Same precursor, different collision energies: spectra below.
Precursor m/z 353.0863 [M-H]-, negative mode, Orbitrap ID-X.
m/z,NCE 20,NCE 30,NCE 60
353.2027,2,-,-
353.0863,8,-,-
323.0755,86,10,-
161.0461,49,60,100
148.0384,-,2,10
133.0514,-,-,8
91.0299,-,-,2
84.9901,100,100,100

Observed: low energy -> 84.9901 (CF3O-) base peak; high energy -> 161.0461 (C7H5N4O-) base peak.
formula	C15H13F3N4O3
smiles	c1cccc(OC(F)(F)F)c1C(CO)Nc1ncnc2onc(C)c12
